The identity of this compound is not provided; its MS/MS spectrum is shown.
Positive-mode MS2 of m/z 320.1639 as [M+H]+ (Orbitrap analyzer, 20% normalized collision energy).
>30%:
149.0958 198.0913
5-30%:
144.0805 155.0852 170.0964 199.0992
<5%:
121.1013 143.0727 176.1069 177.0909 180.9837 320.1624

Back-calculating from [M+H]+, 320.1639 - 1.0073 yields a neutral mass of 319.1566 Da.
Q: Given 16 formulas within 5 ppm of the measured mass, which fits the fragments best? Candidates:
C11H19F2N7O2 -0.6 ppm, 99%
C16H22ClN5 +0.8 ppm, 99%
C21H21NO2 -1.9 ppm, 99%
C14H18FN7O +2.9 ppm, 96%
Coverage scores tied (C21H21NO2, C16H22ClN5); formula set to C21H21NO2 (-1.9 ppm, RDBE 12).
How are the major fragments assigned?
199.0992 C13H13NO+, loss of C8H9O
198.0913 C13H12NO+, loss of C8H10O
170.0964 C12H12N+, loss of C9H10O2
149.0958 C10H13O+, loss of C11H9NO
144.0805 C10H10N+, loss of C11H12O2
Fragment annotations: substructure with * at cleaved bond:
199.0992 *C(C)C(=O)Nc1ccc2ccccc2c1
198.0913 *C(C)C(=O)Nc1ccc2ccccc2c1
149.0958 *C(C)Oc1ccc(C)cc1C
144.0805 *Nc1ccc2ccccc2c1
Match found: C21H21NO2 / Cc1ccc(OC(C)C(=O)Nc2ccc3ccccc3c2)c(C)c1
